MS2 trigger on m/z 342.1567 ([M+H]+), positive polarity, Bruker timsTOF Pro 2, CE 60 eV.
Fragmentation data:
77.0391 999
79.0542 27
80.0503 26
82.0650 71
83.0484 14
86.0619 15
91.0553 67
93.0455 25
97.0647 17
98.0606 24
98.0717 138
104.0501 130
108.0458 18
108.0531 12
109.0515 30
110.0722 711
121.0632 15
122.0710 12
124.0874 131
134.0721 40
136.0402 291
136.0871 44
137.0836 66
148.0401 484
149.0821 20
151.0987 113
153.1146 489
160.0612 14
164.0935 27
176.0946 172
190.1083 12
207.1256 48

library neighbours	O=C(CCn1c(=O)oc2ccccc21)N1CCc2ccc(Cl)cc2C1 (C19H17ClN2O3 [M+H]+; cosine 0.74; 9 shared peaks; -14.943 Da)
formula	C17H19N5O3
smiles	CCc1nnc2n1CCN(C(=O)CCn1c(=O)oc3ccccc31)C2
name	3-(3-{3-ethyl-5H,6H,7H,8H-[1,2,4]triazolo[4,3-a]pyrazin-7-yl}-3-oxopropyl)-2,3-dihydro-1,3-benzoxazol-2-one
